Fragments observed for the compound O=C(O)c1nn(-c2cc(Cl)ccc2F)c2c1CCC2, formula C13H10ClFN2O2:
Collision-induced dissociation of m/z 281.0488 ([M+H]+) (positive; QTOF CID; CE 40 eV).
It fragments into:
strong (>30%): 263.0392 [C13H9ClFN2O+] 169.0099
medium (5-30%): 235.0437 [C12H9ClFN2+] 207.0125 [C10H5ClFN2+] 156.0020
weak (<5%): 261.0228 227.0619 [C13H8FN2O+] 200.0744 [C12H9FN2+] 186.0670 185.0642 [C12H8FN+]
Collision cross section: 159.8
